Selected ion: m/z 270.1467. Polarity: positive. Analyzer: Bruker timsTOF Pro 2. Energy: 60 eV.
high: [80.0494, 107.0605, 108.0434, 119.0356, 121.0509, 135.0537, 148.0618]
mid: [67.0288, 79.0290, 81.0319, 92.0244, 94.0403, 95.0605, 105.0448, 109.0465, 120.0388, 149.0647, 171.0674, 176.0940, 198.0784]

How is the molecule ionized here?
[M+H]+
Possible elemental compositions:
C10H24NO5P (+0.8 ppm), C13H15N7 (+2.0 ppm), C17H19NO2 (-8.0 ppm), C8H21FN5O2P (-8.4 ppm), C9H21ClFN5O (-9.1 ppm); 17 CHNOPSFCl formulas within 10 ppm
Elemental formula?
C13H15N7
Elucidated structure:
CCn1cnc2c(NCc3ncc(C)cn3)ncnc21
